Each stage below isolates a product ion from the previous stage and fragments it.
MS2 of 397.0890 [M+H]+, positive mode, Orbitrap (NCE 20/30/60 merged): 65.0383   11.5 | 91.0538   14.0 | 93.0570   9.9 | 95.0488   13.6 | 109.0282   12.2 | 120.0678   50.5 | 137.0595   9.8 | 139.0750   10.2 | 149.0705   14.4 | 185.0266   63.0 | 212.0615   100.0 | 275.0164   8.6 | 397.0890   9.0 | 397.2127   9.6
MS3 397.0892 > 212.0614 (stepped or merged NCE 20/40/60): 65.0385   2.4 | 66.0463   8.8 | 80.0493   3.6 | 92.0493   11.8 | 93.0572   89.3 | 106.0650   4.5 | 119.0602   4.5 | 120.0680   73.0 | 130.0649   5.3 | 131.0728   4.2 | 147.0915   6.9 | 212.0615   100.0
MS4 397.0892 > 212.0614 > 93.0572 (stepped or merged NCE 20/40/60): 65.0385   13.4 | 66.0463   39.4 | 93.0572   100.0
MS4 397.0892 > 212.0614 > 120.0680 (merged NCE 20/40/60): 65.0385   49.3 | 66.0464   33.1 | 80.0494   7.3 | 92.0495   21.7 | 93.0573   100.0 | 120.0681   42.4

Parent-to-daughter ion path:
C17H21N2O5S2+ -(C8H9O3S)-> C9H12N2O2S+ -(C3H5NO2S)-> C6H7N+
C17H21N2O5S2+ -(C8H9O3S)-> C9H12N2O2S+ -(C2H4O2S)-> C7H8N2+
Q: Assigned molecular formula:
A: C17H20N2O5S2
Q: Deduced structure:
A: CCOc1ccc(S(=O)(=O)Nc2cccc(N3CCCS3(=O)=O)c2)cc1
